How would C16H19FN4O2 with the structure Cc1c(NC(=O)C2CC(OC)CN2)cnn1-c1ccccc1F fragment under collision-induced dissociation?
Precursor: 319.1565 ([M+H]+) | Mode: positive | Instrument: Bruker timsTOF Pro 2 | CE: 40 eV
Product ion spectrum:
68.050	59
81.045	5
82.053	3
100.076	49
129.071	3
132.081	100
136.057	6
148.055	10
172.087	5
174.093	17
175.067	45
192.093	25
